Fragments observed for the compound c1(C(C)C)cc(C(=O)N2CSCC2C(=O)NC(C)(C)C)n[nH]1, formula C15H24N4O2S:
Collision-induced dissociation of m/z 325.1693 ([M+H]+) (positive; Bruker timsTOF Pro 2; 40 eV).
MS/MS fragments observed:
103.057 2
105.038 2
105.070 28
137.069 50 C7H9N2O+
137.073 100
195.060 3 C9H11N2OS+
